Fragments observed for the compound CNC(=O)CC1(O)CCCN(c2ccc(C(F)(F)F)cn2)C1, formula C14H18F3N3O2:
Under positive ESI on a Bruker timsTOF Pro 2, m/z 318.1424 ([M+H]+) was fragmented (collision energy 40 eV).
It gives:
{79.0546, 5} (C6H7+)
{81.0700, 7} (C6H9+)
{110.0605, 4} (C6H8NO+)
{110.0970, 3} (C7H12N+)
{138.0918, 13} (C8H12NO+)
{163.0477, 5} (C6H6F3N2+)
{175.0485, 31} (C7H6F3N2+)
{213.0640, 3} (C10H8F3N2+)
{227.0799, 2} (C11H10F3N2+)
{232.0889, 10}
{241.0586, 3} (C11H8F3N2O+)
{241.0953, 100} (C12H12F3N2+)
{245.0895, 3} (C11H12F3N2O+)
{260.1201, 14}
{269.0899, 6} (C13H12F3N2O+)
{280.1256, 3} (C14H16F2N3O+)
CCS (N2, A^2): 166.0
